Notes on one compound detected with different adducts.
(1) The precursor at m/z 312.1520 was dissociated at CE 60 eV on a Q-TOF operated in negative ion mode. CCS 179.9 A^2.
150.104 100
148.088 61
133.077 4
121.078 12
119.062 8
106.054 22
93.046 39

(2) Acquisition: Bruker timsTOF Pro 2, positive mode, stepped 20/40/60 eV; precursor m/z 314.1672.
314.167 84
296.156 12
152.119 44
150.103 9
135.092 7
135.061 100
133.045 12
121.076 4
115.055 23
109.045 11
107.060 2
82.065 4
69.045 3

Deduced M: 313.1593 from 312.1520 as [M-H]-; 313.1599 from 314.1672 as [M+H]+.
formula	C18H20FN3O
fragments	from the [M+H]+ precursor, 296.156 C18H19FN3+; 135.061 C9H8F+; 133.045 C9H6F+; 115.055 C9H7+; 109.045 C7H6F+
smiles	O=C(C1CCc2cc(F)ccc21)N1CCC(c2ncc[nH]2)CC1
